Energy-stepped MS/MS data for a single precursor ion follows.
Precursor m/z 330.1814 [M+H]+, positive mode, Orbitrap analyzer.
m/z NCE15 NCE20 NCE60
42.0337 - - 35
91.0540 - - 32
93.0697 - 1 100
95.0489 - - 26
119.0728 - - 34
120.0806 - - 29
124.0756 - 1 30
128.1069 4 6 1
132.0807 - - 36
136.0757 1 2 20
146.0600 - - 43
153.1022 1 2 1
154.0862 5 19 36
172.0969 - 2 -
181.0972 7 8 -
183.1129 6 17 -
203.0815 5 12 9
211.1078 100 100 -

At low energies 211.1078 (C10H15N2O3+) dominates the spectrum; 93.0697 (C7H9+) does so at high energies.
FORMULA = C18H23N3O3
SMILES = O=C(NCC(=O)N1CCc2ccccc21)N1CCC2(CCO2)CC1
